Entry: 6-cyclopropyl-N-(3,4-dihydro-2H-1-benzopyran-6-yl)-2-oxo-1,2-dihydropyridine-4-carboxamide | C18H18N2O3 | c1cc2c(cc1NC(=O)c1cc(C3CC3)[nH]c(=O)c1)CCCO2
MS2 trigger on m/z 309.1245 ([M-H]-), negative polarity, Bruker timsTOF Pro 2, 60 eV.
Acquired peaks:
Dominant (> 30 %): 106.067 [C7H8N-]	132.045 [C8H6NO-]	134.061 [C8H8NO-]
Intermediate (5–30 %): 92.014 [C5H2NO-]	93.034 [C6H5O-]	107.038 [C6H5NO-]	108.046 [C6H6NO-]	120.045 [C7H6NO-]	131.038 [C8H5NO-]	133.053 [C8H7NO-]	147.032 [C8H5NO2-]	148.039 [C8H6NO2-]
